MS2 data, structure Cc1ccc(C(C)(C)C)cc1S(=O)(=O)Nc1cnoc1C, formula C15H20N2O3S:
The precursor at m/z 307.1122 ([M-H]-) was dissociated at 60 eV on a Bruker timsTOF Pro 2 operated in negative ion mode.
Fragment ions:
- Dominant [> 30 %]: 147.1182 63.9625 163.1130
- Intermediate [5–30 %]: 131.0854 211.0779
- Minor [≤ 5 %]: 147.0803 148.0900
